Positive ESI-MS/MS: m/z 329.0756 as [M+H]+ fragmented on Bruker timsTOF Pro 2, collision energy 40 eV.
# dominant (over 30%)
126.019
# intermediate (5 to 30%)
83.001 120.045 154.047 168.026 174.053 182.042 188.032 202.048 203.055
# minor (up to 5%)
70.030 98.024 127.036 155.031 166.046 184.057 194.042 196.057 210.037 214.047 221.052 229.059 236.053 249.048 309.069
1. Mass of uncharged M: 328.0671
2. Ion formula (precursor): C14H12F3N2O4+
3. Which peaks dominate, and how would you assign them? 203.055 C9H8F3NO+; 188.032 C8H5F3NO+; 126.019 C5H4NO3+
4. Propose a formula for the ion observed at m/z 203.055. C9H8F3NO+
5. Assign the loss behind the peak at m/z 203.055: C5H4NO3
6. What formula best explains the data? C14H11F3N2O4
7. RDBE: 9
8. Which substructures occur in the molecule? amide, methoxy, benzene ring, trifluoromethyl
9. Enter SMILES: COc1cc(C(=O)N2CCOc3c2cccc3C(F)(F)F)on1
